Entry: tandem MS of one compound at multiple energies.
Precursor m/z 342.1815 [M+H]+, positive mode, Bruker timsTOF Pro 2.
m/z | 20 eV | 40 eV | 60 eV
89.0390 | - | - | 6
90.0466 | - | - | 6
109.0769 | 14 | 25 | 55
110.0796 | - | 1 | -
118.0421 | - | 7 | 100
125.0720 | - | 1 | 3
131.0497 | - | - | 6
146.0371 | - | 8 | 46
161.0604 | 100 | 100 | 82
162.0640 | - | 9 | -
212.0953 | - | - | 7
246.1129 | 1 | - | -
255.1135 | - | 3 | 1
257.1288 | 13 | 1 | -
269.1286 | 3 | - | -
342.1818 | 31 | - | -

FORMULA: C19H23N3O3
SMILES: c1(CNC2CCOC2c2cnn(C)c2C)cc2cc(OC)ccc2o1
